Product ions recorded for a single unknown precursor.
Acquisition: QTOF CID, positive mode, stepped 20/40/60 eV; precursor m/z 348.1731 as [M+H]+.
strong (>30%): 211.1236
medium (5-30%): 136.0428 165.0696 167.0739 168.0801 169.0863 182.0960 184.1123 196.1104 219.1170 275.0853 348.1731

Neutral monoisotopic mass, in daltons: 347.1667
Which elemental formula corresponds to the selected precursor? C18H26N3O2S+
Which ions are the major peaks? 211.1236 C14H15N2+; 184.1123 C13H14N+; 165.0696 C13H9+
The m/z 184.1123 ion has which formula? C13H14N+
The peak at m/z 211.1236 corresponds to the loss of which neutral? C4H11NO2S
Identify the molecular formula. C18H25N3O2S
Count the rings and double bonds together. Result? 8
Which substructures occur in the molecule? sulfonamide, benzene ring, indole
Proper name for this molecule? N,N-diethyl-4-(2-methyl-1H-indol-3-yl)-1,2,3,6-tetrahydropyridine-1-sulfonamide
Top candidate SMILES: CCN(CC)S(=O)(=O)N1CC=C(c2c(C)[nH]c3ccccc23)CC1
